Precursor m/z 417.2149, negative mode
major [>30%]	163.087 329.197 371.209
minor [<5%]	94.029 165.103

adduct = [M+HCOO]-
formula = C20H28N4O3
precursor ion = C21H29N4O5-
fragments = 371.209 C20H27N4O3-; 329.197 C18H25N4O2-; 163.087 C9H11N2O-
neutral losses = CH2O2 (formic acid from the adduct) to 371.209
smiles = CC(=O)N1CC2CCCC(NC(=O)c3cncc(N4CCOCC4)c3)C2C1
instrument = Bruker timsTOF Pro 2
collision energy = 40 eV
ccs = 204.7
